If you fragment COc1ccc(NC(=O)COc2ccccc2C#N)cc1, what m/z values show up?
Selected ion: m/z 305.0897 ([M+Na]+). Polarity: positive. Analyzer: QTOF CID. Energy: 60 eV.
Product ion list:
65.0394  0.055 = C5H5+
67.0544  0.150 = C5H7+
77.0385  0.033 = C6H5+
95.0491  1.000 = C6H7O+
110.0059  0.153
